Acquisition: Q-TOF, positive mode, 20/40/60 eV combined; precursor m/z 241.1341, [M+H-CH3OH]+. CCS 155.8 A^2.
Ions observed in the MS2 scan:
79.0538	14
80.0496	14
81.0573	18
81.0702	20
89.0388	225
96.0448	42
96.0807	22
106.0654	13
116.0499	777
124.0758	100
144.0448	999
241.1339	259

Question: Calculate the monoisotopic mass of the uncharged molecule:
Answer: 272.1525
Question: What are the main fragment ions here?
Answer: 144.0448 C9H6NO+, 124.0758 C7H10NO+, 116.0499 C8H6N+, 96.0448 C5H6NO+
Question: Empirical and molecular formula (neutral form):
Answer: C16H20N2O2
Question: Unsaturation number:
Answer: 8
Question: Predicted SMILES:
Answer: COC1(C)CCCN(C(=O)c2ccc3[nH]ccc3c2)C1
